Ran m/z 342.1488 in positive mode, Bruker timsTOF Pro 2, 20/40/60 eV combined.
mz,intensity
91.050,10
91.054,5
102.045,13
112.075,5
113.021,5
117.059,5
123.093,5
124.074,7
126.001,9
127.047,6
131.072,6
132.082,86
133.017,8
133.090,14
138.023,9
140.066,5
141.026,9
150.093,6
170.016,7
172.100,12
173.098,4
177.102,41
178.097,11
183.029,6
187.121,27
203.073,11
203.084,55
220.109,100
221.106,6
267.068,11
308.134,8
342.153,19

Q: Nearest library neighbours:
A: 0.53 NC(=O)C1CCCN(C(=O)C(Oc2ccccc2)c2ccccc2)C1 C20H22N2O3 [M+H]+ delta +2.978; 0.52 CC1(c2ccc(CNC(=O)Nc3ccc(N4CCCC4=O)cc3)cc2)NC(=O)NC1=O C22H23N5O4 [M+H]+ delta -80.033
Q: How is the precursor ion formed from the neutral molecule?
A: [M+H]+
Q: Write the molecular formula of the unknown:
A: C15H23N3O4S
Q: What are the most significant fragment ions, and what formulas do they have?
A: 220.109 C11H14N3O2+; 177.102 C10H13N2O+; 133.090 C9H11N+; 132.082 C9H10N+; 102.045 C8H6+
Q: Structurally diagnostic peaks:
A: 91.054 = benzyl/tropylium
Q: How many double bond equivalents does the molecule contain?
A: 6
Q: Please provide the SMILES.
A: CC(Nc1ccc(CS(=O)(=O)C(C)(C)C)cc1)C(=O)NC(N)=O
